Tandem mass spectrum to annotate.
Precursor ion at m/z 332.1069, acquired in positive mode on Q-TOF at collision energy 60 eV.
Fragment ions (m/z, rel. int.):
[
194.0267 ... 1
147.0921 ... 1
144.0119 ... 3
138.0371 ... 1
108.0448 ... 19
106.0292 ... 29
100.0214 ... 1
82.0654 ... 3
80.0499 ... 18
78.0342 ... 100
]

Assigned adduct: [M+H]+. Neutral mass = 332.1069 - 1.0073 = 331.0996 Da.
Elemental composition C16H17N3O3S (+1.7 ppm, RDBE 10), picked from 67 formulas within 10 ppm.
With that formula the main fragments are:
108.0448 C6H6NO+, loss of C10H12N2O2S
106.0292 C6H4NO+, loss of C10H14N2O2S
82.0654 C5H8N+, loss of C11H10N2O3S
80.0499 C5H6N+, loss of C11H12N2O3S
78.0342 C5H4N+, loss of C11H14N2O3S
Identity: 4-methyl-2-[1-(pyridine-3-carbonyl)piperidin-4-yl]-1,3-thiazole-5-carboxylic acid, C16H17N3O3S, structure O=C(c1cccnc1)N1CCC(c2nc(C)c(C(=O)O)s2)CC1.
Isomeric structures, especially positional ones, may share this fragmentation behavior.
